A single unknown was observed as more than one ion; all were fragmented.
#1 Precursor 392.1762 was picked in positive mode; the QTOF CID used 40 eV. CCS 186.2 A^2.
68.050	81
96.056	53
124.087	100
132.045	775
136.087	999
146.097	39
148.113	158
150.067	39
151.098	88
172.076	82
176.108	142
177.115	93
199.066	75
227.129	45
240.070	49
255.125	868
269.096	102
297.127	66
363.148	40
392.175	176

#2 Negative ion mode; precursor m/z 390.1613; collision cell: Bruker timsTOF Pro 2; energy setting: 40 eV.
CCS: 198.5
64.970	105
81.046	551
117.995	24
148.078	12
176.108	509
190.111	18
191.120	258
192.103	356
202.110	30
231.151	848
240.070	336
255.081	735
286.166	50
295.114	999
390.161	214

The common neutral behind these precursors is 391.1689 from 392.1762 as [M+H]+; 391.1686 from 390.1613 as [M-H]-.
1. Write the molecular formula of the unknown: C18H25N5O3S
2. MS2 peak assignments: from the [M+H]+ precursor, 269.096 C12H17N2O3S+; 176.108 C11H14NO+; 148.113 C10H14N+; 136.087 C7H10N3+; 124.087 C6H10N3+
3. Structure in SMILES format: CCN(CC)C(=O)c1ccc(S(=O)(=O)NCc2nnc(C)n2C2CC2)cc1
